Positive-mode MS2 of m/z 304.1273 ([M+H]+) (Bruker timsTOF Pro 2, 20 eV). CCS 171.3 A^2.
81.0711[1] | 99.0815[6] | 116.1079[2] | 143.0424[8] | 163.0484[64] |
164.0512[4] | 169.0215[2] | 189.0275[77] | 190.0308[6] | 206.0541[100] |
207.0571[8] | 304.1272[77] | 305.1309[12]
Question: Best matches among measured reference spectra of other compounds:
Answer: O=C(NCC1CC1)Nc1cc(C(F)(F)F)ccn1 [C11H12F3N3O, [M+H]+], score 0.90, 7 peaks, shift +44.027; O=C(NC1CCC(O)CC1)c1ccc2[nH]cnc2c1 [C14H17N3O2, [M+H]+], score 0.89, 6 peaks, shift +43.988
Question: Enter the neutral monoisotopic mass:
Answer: 303.1195
Question: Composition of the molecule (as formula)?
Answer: C13H16F3N3O2
Question: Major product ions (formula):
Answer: 206.0541 C7H7F3N3O+; 189.0275 C7H4F3N2O+; 163.0484 C6H6F3N2+; 99.0815 C6H11O+
Question: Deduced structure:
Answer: FC(F)(F)c1ccc(NC(=O)NC2(C)CCOCC2)cn1
